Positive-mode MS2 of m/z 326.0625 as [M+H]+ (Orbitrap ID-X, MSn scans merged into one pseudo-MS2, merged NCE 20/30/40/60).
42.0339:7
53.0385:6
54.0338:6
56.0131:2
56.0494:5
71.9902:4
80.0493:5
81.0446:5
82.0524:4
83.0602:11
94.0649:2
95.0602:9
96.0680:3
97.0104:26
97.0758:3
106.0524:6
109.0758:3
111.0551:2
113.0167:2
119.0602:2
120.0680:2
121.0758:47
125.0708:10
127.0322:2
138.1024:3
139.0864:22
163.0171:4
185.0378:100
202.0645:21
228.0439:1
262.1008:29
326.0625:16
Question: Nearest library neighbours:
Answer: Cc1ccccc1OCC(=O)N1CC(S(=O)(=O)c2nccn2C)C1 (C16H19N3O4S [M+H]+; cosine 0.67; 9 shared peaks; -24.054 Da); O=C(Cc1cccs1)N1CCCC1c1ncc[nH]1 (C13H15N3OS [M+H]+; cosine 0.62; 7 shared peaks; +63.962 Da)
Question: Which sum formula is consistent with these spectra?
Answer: C13H15N3O3S2
Question: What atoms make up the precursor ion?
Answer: C13H16N3O3S2+
Question: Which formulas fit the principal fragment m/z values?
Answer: 202.0645 C7H12N3O2S+, 185.0378 C7H9N2O2S+, 97.0104 C5H5S+
Question: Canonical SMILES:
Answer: Cn1ccnc1S(=O)(=O)C1CN(C(=O)Cc2ccsc2)C1
